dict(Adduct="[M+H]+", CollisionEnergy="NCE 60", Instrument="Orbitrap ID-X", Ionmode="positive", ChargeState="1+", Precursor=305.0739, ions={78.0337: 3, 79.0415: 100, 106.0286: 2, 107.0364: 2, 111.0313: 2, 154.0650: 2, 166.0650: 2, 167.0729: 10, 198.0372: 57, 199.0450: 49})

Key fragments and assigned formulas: 199.0450 C12H9NS+, 198.0372 C12H8NS+, 167.0729 C12H9N+, 79.0415 C5H5N+, 78.0337 C5H4N+
Molecular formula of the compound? C18H12N2OS
How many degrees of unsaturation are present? 14
Groups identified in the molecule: amide; benzene ring; pyridine
Inferred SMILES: O=C(c1ccncc1)N1c2ccccc2Sc2ccccc21
Substance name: 10H-phenothiazin-10-yl(pyridin-4-yl)methanone
